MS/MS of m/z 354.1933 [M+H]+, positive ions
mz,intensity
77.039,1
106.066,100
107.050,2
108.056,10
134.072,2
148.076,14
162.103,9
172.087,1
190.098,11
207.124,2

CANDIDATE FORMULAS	C10H25FN9O2P (+2.1 ppm), C19H23N5O2 (+2.4 ppm), C18H28ClN3O2 (-2.8 ppm), C13H25F2N5O4 (-4.1 ppm), C17H33Cl2NO2 (-8.0 ppm); 33 CHNOPSFCl formulas within 10 ppm
FORMULA	C19H23N5O2
SMILES	CC(=O)Nc1ccc(CNC(=O)C2CCN(c3cnccn3)CC2)cc1
INSTRUMENT	Bruker timsTOF Pro 2
COLLISION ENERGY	40 eV
CCS	175.8
